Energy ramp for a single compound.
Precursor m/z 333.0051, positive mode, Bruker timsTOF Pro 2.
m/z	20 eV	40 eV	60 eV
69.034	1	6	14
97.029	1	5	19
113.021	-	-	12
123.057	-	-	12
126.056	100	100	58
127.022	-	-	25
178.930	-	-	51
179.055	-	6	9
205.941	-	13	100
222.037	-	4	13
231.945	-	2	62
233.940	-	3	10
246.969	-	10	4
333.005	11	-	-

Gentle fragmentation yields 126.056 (C6H8NO2+) as the main ion, while stronger fragmentation makes 205.941 (C6H3BrF2N+) the main ion.
1. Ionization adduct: [M+H]+
2. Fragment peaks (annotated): 246.969 C8H6BrF2N2+; 222.037 C11H6F2NO2+; 205.941 C6H3BrF2N+; 127.022 C6H3F2N+; 126.056 C6H8NO2+; 113.021 C6H3F2+; 97.029 C5H5O2+; 69.034 C4H5O+
3. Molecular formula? C12H11BrF2N2O2
4. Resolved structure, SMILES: CNC(=O)C1(C(=O)Nc2cc(Br)c(F)cc2F)CC1
